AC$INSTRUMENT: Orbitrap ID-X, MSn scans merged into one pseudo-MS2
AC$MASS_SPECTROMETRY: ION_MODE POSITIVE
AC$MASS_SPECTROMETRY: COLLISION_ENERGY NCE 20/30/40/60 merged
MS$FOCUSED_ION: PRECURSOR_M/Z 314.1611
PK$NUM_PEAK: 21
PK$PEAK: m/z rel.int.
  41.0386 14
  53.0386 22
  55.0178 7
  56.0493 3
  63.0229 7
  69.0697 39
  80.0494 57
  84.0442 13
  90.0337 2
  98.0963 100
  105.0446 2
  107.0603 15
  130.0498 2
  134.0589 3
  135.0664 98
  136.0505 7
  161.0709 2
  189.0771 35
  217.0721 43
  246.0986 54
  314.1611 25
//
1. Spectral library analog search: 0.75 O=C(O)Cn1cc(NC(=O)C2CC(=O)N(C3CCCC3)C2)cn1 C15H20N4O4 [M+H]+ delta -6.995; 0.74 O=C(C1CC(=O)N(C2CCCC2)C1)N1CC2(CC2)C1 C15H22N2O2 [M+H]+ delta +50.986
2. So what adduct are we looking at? [M+H]+
3. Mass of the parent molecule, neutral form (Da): 313.1539
4. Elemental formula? C16H19N5O2
5. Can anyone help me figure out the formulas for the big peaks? 246.0986 C11H12N5O2+, 217.0721 C10H9N4O2+, 189.0771 C9H9N4O+, 135.0664 C6H7N4+, 98.0963 C6H12N+, 80.0494 C5H6N+, 69.0697 C5H9+, 53.0386 C4H5+
6. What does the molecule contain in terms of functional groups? amide, lactam, benzene ring
7. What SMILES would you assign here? n1[nH]nc2ccc(NC(=O)C3CC(=O)N(C4CCCC4)C3)cc12
